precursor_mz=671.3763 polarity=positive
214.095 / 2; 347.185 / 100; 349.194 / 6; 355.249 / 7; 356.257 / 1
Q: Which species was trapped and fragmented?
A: [2M+Na]+
Q: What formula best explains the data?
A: C19H24N4O
Q: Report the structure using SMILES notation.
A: CC(C1CC1)n1cc(NC(=O)NC2CCc3ccccc3C2)cn1
Q: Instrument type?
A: Bruker timsTOF Pro 2
Q: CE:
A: 40 eV
Q: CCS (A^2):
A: 274.1
